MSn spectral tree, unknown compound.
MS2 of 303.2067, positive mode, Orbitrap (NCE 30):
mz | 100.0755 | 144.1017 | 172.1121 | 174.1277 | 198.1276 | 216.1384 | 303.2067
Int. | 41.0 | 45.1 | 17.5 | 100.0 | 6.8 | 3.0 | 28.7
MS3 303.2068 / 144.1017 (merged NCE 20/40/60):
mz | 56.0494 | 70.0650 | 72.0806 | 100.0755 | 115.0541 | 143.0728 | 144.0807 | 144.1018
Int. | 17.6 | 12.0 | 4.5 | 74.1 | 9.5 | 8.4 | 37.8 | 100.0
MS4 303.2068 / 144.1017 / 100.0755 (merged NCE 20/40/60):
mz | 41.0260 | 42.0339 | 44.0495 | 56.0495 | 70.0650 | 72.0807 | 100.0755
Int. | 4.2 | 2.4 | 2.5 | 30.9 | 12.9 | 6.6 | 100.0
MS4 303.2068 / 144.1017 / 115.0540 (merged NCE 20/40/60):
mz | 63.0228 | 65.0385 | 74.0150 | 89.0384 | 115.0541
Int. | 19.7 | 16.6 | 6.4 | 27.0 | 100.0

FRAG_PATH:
C18H27N2O2+, minus C11H13N gives C7H14NO2+, minus C2H4O gives C5H10NO+
adduct: [M+H]+
formula: C18H26N2O2
smiles: Cc1ccc2c(c1)c(C)c(C)n2CC(O)CN1CCOCC1
